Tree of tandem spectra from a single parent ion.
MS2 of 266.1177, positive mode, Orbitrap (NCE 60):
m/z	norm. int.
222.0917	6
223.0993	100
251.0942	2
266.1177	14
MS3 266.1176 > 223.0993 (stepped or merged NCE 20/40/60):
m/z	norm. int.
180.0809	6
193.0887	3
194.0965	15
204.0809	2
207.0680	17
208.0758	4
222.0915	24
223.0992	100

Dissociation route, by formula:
C17H16NO2+ -(C2H3O)-> C15H13NO+
Adduct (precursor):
[M+H]+
Best-fit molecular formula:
C17H15NO2
Proposed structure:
COc1ccc2c(-c3ccc(O)c(C)c3)ccnc2c1
